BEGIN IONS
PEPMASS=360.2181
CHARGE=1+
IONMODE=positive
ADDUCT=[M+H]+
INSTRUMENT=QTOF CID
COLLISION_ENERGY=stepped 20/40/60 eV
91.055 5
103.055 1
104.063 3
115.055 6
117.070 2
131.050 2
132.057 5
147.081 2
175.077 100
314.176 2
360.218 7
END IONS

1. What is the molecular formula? C21H29NO4
2. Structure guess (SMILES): CCOC1CC(NC(=O)c2ccc(OC)c(C3CC3)c2)C12CCOCC2
3. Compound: 3-cyclopropyl-N-[(1R,3R)-3-ethoxy-7-oxaspiro[3.5]nonan-1-yl]-4-methoxybenzamide
